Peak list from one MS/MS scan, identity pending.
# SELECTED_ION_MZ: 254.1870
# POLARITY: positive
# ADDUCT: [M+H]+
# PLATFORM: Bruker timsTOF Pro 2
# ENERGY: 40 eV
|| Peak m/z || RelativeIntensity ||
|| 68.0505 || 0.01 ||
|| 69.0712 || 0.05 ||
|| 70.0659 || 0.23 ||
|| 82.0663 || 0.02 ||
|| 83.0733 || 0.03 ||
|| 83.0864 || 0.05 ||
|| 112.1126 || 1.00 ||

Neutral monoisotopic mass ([M+H]+): 254.1870 - 1.0073 = 253.1797 Da
The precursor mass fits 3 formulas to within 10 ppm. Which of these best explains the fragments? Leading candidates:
C10H24FN3O3 -1.8 ppm, 0%
C13H23N3O2 +2.8 ppm, 100%
C8H24ClN7 +6.1 ppm, 0%
Note: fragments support C13H23N3O2 best. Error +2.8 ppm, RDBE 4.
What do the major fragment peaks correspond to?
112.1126 C7H14N+, loss of C6H10N2O2
83.0864 C6H11+, loss of C7H13N3O2
70.0659 C4H8N+, loss of C9H16N2O2; pyrrolinium (proline/pyrrolidine immonium)
69.0712 C5H9+, loss of C8H15N3O2
Result: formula C13H23N3O2, SMILES CC1CCNC(C)C1NCCN1C(=O)CCC1=O
